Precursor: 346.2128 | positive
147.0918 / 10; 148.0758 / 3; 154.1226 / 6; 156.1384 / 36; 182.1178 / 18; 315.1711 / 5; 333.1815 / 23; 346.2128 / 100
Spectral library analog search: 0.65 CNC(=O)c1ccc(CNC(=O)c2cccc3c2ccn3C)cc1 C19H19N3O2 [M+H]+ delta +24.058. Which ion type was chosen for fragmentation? [M+H]+. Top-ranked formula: C19H27N3O3. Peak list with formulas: 315.1711 C18H23N2O3+, 182.1178 C10H16NO2+, 156.1384 C9H18NO+, 154.1226 C9H16NO+, 147.0918 C9H11N2+. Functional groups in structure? amide, urea, benzene ring, pyrrolidine. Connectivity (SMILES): CNC(=O)c1ccc(CNC(=O)N2CCC(C3CCOCC3)C2)cc1. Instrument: Orbitrap ID-X. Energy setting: NCE 15.
